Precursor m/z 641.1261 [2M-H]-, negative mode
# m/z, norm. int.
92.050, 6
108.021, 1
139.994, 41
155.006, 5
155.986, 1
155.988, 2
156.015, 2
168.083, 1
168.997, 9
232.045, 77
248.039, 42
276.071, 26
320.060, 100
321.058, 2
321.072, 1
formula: C15H15NO5S
fragments: 320.060 C15H14NO5S-; 248.039 C12H10NO3S-; 232.045 C12H10NO2S-
smiles: CCOc1ccc(S(=O)(=O)Nc2ccccc2)cc1C(=O)O
name: 2-ethoxy-5-(phenylsulfamoyl)benzoic acid
instrument: Bruker timsTOF Pro 2
collision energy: stepped 20/40/60 eV
ccs: 233.1
